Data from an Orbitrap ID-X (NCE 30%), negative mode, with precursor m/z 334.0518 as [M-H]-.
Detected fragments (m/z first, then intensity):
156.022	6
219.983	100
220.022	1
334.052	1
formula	C13H18ClNO5S
smiles	COc1ccc(Cl)c(S(=O)(=O)NCC(C(=O)O)C(C)C)c1
